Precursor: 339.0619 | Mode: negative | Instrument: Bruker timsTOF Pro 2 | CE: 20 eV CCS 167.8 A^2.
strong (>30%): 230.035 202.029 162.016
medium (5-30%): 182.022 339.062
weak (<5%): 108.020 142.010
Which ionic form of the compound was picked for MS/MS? [M-H]-
Which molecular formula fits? C13H8F4N6O
Formula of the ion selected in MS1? C13H7F4N6O-
Functional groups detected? amide, benzene ring, pyrazole, trifluoromethyl, aryl fluoride
SMILES: O=C(Nc1cn[nH]c1)c1nnn(-c2cccc(F)c2)c1C(F)(F)F
Best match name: 1-(3-fluorophenyl)-N-(1H-pyrazol-4-yl)-5-(trifluoromethyl)-1H-1,2,3-triazole-4-carboxamide
